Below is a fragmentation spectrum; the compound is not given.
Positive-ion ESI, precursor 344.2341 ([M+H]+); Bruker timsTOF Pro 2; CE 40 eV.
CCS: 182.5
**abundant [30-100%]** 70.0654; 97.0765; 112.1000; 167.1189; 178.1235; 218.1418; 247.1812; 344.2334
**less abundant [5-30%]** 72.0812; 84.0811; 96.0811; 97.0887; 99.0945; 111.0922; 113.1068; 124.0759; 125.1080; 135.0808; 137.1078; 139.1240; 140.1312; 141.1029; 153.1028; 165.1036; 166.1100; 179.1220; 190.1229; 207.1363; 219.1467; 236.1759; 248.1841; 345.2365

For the [M+H]+ case the neutral comes to 344.2341 - 1.0073 = 343.2268 Da.
For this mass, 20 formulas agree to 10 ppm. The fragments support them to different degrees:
C20H29N3O2 +2.5 ppm, 87%
C15H30ClN7 +5.0 ppm, 71%
C13H26FN9O +7.0 ppm, 87%
C17H33N3O2S -7.4 ppm, 68%
Result: C20H29N3O2 (+2.5 ppm, RDBE 8). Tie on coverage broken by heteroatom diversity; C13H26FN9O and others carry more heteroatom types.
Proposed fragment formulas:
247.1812 C15H23N2O+, loss of C5H7NO
218.1418 C13H18N2O+, loss of C7H12NO
178.1235 C11H16NO+, loss of C9H14N2O
167.1189 C9H15N2O+, loss of C11H15NO
135.0808 C9H11O+, loss of C11H19N3O
112.1000 C6H12N2+, loss of C14H18NO2
97.0765 C5H9N2+, loss of C15H21NO2
84.0811 C5H10N+, loss of C15H20N2O2
70.0654 C4H8N+, loss of C16H22N2O2; pyrrolinium (proline/pyrrolidine immonium)
Cleavage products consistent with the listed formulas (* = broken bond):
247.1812 *CC(*)N1CCN(CCOc2ccccc2C)CC1
218.1418 *N1CCN(CCOc2ccccc2C)CC1
135.0808 *CCOc1ccccc1C
112.1000 *CCN1CCN(*)CC1
ID: Cc1ccccc1OCCN1CCN(C2CCN(C3CC3)C2=O)CC1  FORMULA: C20H29N3O2
Stereochemistry: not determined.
